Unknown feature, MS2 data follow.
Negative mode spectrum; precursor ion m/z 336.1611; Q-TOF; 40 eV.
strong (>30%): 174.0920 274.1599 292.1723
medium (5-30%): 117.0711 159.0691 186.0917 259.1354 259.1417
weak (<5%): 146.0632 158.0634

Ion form [M-H]-; neutral M computed as 336.1611 + 1.0073 = 337.1684.
Mass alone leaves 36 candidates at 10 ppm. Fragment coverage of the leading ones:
C18H24FNO4 -1.7 ppm, 100%
C21H23NO3 +1.7 ppm, 98%
C15H24N5O2P +4.8 ppm, 98%
C16H23F4NO2 +5.6 ppm, 100%
C18H27NO3S -8.3 ppm, 100%
Tie-break: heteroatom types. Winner C21H23NO3 (+1.7 ppm, RDBE 11); runner-up C18H24FNO4 needs more element kinds.
Peak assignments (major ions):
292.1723 C20H22NO-, loss of carbon dioxide (CO2)
274.1599 C20H20N-, loss of CH2O3
186.0917 C12H12NO-, loss of C9H10O2
174.0920 C11H12NO-, loss of C10H10O2
159.0691 C10H9NO-, loss of C11H13O2
117.0711 C9H9-, loss of C12H13NO3
Identification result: N-(2,6-diethylphenyl)-3-methyl-1-oxo-3,4-dihydro-1H-2-benzopyran-3-carboxamide (C21H23NO3) with SMILES CCc1cccc(CC)c1NC(=O)C1(C)Cc2ccccc2C(=O)O1.
The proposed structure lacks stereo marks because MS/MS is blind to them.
